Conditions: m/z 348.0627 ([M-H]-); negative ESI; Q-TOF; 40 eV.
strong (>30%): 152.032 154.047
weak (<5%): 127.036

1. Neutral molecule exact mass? 349.0697
2. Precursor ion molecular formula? C16H12F2N3O2S-
3. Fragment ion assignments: 154.047 C8H6F2N-, 152.032 C8H4F2N-, 127.036 C7H5F2-
4. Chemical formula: C16H13F2N3O2S
5. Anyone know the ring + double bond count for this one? 11
6. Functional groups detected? amide; benzene ring; thiazole; aryl fluoride
7. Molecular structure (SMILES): O=C(Nc1nc(C2CC2)cs1)C(=O)N1CCc2c(F)cc(F)cc21
